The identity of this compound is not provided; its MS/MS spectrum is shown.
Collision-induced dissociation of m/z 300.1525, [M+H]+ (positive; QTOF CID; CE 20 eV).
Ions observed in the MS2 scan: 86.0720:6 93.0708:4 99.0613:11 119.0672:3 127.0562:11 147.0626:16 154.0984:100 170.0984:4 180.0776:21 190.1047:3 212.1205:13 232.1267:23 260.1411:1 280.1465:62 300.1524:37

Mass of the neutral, [M+H]+ basis: 300.1525 - 1.0073 = 299.1452 Da
24 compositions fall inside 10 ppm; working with C14H19F2N3O2 (+2.3 ppm; RDBE 6).
Taking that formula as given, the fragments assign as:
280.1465 C14H19FN3O2+, loss of hydrogen fluoride (FH)
232.1267 C10H16F2N3O+, loss of C4H4O
180.0776 C8H10N3O2+, loss of C6H10F2
147.0626 C7H9F2O+, loss of C7H11N3O
99.0613 C6H8F+, loss of C8H12FN3O2
The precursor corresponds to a C14H19F2N3O2 species with structure CN(Cc1noc(C2CC2)n1)C(=O)C1CCCCC1(F)F.
